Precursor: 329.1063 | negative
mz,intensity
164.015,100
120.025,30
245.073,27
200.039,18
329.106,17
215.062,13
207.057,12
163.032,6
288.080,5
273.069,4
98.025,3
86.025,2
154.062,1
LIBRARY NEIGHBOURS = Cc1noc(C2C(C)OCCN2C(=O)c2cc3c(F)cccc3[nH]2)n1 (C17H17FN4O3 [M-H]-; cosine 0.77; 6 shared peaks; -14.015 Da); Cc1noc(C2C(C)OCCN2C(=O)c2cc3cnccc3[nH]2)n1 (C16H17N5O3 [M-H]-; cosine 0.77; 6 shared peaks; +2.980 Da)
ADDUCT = [M-H]-
FORMULA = C16H15FN4O3
FRAGMENTS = 245.073 C13H10FN2O2-; 207.057 C10H8FN2O2-; 200.039 C11H5FN2O-; 163.032 C8H4FN2O-; 120.025 C7H3FN-
SMILES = Cc1noc(C2C(C)OCCN2C(=O)c2ccc(F)c(C#N)c2)n1
INSTRUMENT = Bruker timsTOF Pro 2
COLLISION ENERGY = 20 eV
CCS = 169.1
